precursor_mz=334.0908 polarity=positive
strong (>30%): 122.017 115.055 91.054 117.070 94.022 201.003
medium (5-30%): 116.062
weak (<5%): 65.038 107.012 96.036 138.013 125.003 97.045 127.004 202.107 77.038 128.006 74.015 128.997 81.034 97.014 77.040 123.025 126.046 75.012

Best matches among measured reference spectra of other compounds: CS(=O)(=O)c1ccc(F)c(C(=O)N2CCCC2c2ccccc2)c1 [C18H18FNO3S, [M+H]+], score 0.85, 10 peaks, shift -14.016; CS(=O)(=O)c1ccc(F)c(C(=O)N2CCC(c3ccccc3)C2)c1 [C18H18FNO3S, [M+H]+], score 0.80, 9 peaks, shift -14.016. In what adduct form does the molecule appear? [M+H]+. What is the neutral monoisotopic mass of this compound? 333.0835. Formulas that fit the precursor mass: C17H16FNO3S (+0.1 ppm), C11H12N9O2P (-4.9 ppm), C12H19N3O4S2 (+5.5 ppm); 71 CHNOPSFCl formulas within 10 ppm. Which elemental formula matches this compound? C17H16FNO3S. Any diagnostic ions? 91.054 = benzyl/tropylium. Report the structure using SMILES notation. CS(=O)(=O)c1ccc(F)c(C(=O)NCC2Cc3ccccc32)c1. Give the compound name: N-({bicyclo[4.2.0]octa-1,3,5-trien-7-yl}methyl)-2-fluoro-5-methanesulfonylbenzamide. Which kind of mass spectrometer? Bruker timsTOF Pro 2. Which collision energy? 60 eV. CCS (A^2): 252.7.
